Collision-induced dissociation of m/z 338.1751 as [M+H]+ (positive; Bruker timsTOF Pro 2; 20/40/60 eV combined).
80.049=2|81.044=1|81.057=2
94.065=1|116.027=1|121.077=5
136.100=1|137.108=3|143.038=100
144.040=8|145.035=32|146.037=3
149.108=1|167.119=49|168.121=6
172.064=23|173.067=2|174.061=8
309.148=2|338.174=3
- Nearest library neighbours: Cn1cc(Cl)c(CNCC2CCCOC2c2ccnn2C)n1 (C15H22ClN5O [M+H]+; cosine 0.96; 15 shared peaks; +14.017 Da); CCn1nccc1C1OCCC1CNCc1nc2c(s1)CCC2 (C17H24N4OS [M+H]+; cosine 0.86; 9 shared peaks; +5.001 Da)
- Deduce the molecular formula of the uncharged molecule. C16H24ClN5O
- formula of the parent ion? C16H25ClN5O+
- Exercise: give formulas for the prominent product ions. 172.064 C7H11ClN3+, 167.119 C9H15N2O+, 143.038 C6H8ClN2+
- Ring/double-bond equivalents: 7
- SMILES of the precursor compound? C1(CNCc2nn(C)c(C)c2Cl)CCOC1c1ccnn1CC
